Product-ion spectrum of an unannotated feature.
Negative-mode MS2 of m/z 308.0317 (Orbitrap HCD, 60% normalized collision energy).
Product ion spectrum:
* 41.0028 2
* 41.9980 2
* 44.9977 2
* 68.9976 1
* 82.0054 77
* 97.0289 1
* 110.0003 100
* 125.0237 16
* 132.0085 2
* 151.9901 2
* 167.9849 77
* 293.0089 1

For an [M-H]- ion, the uncharged species has mass 308.0317 + 1.0073 = 309.0390 Da.
33 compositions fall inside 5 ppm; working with C14H12ClNO5 (-4.6 ppm; RDBE 9).
Main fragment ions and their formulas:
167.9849 C7H3ClNO2-, loss of C7H8O3
125.0237 C6H5O3-, loss of C8H6ClNO2
The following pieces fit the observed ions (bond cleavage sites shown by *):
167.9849 *Oc1ccc(NC(*)=O)cc1Cl
125.0237 *c1cc(=O)c(OC)co1
With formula C14H12ClNO5, the structure that explains the spectrum is COc1ccc(NC(=O)c2cc(=O)c(OC)co2)cc1Cl.
